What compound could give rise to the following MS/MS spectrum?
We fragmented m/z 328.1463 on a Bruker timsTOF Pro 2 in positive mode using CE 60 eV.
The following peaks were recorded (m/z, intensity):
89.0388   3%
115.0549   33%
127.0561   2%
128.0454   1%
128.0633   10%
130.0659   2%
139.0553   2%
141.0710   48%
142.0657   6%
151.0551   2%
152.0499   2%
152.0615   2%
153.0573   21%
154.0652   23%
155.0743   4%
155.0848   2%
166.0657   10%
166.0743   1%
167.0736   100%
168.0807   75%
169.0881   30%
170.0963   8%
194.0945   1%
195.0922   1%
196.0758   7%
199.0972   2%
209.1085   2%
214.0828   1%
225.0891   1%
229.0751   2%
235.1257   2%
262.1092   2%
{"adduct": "[M+H]+", "neutral_mass": "327.1383", "formula": "C18H18FN3O2", "smiles": "Cc1cccc(-c2cncc(C(=O)N3CC(F)CC3C(N)=O)c2)c1", "name": "(2S,4R)-4-fluoro-1-[5-(3-methylphenyl)pyridine-3-carbonyl]pyrrolidine-2-carboxamide"}
